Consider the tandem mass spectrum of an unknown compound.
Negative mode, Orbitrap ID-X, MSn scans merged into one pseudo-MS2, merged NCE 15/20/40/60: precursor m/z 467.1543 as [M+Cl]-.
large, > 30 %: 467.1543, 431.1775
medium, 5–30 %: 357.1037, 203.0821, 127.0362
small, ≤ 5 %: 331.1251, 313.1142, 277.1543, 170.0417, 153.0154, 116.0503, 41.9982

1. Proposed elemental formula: C23H26F2N2O4
2. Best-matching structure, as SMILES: CC(NC(=O)Cc1cc(F)cc(F)c1)C(=O)NC(C(=O)OC(C)(C)C)c1ccccc1
3. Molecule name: dapt
